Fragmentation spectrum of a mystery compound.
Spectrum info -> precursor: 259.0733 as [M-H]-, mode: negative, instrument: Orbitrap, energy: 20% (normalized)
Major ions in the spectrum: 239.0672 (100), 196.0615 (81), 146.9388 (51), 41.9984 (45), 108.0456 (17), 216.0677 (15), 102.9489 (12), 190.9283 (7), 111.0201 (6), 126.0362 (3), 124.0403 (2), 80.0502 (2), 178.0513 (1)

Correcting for [M-H]-, the parent compound comes out at 259.0733 + 1.0073 = 260.0806 Da.
14 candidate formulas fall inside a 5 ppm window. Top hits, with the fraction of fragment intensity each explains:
C8H15F3N2O2S -0.2 ppm, 71%
C6H18ClN4O3P +0.3 ppm, 42%
C10H13FN2O5 -1.1 ppm, 80%
C13H12N2O4 +3.3 ppm, 50%
C11H14F2N2OS +4.2 ppm, 44%
Assigned: C10H13FN2O5; ppm error -1.1; rings + double bonds 5.
Consistent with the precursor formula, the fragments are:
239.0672 C10H11N2O5-, loss of hydrogen fluoride (FH)
216.0677 C9H11FNO4-, loss of CHNO
196.0615 C9H10NO4-, loss of CH2FNO
111.0201 C4H3N2O2-, loss of C6H9FO3
41.9984 CNO-, loss of C9H12FNO4; cyanate
Result: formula C10H13FN2O5, SMILES [nH]1c(=O)ccn(C2OC(CO)C(O)C2(C)F)c1=O
FYI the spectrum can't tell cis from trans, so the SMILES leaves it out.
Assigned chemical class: Pyrimidine nucleosides / Pyrimidine 2-deoxyribonucleosides
